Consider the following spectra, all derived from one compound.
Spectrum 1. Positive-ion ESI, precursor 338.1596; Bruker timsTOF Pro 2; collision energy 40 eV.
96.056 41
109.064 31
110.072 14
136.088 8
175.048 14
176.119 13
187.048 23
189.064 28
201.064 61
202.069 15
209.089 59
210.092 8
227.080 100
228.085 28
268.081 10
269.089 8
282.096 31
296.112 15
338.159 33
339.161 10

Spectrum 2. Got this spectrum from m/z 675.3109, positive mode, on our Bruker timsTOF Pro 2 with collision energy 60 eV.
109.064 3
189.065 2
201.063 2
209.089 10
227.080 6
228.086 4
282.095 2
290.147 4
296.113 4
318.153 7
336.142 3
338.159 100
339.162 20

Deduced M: 337.1523 from 338.1596 as [M+H]+; 337.1518 from 675.3109 as [2M+H]+.
Question: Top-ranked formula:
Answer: C16H18F3N5
Question: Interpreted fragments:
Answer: from the [M+H]+ precursor, 227.080 C11H10F3N2+; 209.089 C11H11F2N2+; 201.064 C9H8F3N2+; 109.064 C5H7N3+; 96.056 C4H6N3+
Question: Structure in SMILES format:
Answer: FC(F)(F)c1cccc(N2CCC(c3nncn3C3CC3)CC2)n1
